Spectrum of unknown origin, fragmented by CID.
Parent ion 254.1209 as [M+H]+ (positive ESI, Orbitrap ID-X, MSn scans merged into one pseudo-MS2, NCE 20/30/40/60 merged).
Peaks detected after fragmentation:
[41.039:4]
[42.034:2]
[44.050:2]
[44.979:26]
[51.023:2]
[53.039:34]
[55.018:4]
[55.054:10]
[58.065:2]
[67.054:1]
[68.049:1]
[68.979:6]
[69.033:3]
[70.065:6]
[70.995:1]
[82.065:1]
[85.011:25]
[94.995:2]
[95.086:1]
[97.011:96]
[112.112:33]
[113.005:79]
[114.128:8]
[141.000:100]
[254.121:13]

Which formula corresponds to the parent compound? C13H19NO2S. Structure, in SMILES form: CC1CCCC(C)N1Cc1ccc(C(=O)O)s1.
